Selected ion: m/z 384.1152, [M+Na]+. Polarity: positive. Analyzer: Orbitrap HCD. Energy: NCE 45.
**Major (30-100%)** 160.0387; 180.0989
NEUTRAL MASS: 361.1260
CANDIDATE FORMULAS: C18H20FN3O2S (-0.1 ppm), C9H22F2N7O2PS (-0.4 ppm), C13H23F4N3S2 (-2.7 ppm), C15H21F2N3O3S (-3.3 ppm); 43 CHNOPSFCl formulas within 5 ppm
FORMULA: C18H20FN3O2S
PRECURSOR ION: C18H20FN3NaO2S+
GROUPS: amide, benzene ring, thiazole, aryl fluoride
SMILES: O=C(CCc1csc(NC(=O)c2ccc(F)cc2)n1)NC1CCCC1
